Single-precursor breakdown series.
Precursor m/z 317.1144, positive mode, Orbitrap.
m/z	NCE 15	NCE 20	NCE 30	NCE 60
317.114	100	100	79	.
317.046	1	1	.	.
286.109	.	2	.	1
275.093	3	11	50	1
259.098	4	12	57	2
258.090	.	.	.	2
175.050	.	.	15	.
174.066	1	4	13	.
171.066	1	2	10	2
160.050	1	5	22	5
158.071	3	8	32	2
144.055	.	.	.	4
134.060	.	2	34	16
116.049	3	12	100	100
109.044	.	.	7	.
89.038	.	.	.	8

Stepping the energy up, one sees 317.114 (C17H13N6O+) lose its lead to 116.049 (C8H6N+).
Q: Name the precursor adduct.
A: [M+H]+
Q: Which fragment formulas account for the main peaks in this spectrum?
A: 275.093 C16H11N4O+, 259.098 C16H11N4+, 171.066 C9H7N4+, 116.049 C8H6N+
Q: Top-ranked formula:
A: C17H12N6O
Q: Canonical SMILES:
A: N#Cc1ccccc1Cn1c(-c2nonc2N)nc2ccccc21
Q: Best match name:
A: 2-[2-(4-Amino-furazan-3-yl)-benzoimidazol-1-ylmethyl]-benzonitrile
